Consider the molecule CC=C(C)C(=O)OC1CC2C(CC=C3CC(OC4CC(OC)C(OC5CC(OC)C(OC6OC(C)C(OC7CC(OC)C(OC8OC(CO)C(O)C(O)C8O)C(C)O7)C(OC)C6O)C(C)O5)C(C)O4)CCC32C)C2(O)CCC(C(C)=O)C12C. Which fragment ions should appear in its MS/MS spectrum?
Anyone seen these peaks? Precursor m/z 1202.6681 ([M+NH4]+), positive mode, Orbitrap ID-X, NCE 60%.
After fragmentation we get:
Peak m/z;abundance
95.0488;100
97.0646;96
69.0332;88
85.0281;81
67.0538;54
79.0539;45
113.0590;39
